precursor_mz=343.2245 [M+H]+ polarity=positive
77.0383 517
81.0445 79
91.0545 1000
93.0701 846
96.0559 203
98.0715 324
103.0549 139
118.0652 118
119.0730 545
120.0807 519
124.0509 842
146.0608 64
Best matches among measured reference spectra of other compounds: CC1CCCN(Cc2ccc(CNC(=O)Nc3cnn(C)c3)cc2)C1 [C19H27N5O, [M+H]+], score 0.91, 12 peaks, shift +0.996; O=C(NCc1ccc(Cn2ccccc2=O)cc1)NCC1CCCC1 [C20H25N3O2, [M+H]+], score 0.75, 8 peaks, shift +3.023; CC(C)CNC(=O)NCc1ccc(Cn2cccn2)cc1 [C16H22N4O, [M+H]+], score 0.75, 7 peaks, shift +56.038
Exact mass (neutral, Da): 342.2168
Molecular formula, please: C18H26N6O
Give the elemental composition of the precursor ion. C18H27N6O+
Assign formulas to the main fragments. 124.0509 C5H6N3O+; 93.0701 C7H9+; 91.0545 C7H7+
Loss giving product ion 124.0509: C13H21N3
Which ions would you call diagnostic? 91.0545 = benzyl/tropylium; 77.0383 = phenyl
In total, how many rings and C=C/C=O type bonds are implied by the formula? 9
Which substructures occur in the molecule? tertiary amine, urea, benzene ring, piperazine, pyrazole
Molecular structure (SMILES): CN1CCN(Cc2ccc(CNC(=O)Nc3ccn(C)n3)cc2)CC1
Instrument: Bruker timsTOF Pro 2
CE: 60 eV
CCS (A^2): 187.1
